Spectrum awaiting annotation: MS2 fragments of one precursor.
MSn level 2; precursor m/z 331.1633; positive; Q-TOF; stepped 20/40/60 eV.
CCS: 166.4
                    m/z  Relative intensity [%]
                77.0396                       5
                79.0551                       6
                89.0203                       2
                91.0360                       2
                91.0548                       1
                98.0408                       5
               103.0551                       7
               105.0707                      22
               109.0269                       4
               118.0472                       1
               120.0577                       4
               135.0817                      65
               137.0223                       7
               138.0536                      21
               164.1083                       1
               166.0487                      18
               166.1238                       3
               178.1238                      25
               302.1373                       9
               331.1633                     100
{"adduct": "[M+H]+", "formula": "C16H21F3N2O2", "smiles": "COc1ccccc1CCN(C)C(=O)C1CNCC1C(F)(F)F"}
